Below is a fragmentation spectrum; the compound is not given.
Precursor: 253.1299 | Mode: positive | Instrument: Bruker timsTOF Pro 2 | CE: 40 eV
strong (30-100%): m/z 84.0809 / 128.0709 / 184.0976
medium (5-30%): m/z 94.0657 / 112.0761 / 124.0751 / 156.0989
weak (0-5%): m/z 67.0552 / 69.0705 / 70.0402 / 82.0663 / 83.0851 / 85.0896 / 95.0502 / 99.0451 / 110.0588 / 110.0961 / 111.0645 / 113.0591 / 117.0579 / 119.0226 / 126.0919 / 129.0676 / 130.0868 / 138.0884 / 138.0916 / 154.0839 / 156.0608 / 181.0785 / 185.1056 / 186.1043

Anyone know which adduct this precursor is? [M+H]+. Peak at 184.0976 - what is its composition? C9H14NO3+. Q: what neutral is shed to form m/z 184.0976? C2H3N3. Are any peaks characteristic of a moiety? 84.0809 = tetrahydropyridinium (piperidine type). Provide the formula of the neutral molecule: C11H16N4O3. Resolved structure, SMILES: O=C(O)C1CCCN(C(=O)CCn2cncn2)C1. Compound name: 1-[3-(1H-1,2,4-triazol-1-yl)propanoyl]piperidine-3-carboxylic acid.
